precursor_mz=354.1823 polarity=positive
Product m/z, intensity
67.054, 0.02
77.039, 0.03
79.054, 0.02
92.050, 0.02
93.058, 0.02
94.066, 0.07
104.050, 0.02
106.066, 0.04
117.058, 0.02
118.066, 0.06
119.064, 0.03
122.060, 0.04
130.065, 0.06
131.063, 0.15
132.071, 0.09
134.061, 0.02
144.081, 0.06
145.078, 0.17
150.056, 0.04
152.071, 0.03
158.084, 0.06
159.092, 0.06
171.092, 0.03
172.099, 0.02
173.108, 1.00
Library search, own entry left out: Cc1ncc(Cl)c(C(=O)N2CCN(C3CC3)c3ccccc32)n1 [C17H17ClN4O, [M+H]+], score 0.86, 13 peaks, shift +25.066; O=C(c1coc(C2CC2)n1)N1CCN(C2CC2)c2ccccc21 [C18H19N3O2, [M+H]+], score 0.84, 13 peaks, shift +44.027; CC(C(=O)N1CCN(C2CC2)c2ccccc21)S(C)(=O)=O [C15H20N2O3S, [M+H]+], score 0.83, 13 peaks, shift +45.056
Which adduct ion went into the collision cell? [M+H]+
Exact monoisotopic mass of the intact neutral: 353.1739
Neutral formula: C20H23N3O3
Note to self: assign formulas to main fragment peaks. 173.108 C11H13N2+; 158.084 C10H10N2+; 145.078 C9H9N2+; 132.071 C8H8N2+; 94.066 C6H8N+
What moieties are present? amide, aniline nitrogen, benzene ring
Resolved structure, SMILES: O=C(c1coc(C2CCOCC2)n1)N1CCN(C2CC2)c2ccccc21
Which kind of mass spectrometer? Bruker timsTOF Pro 2
Which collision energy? 60 eV
CCS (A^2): 188.3
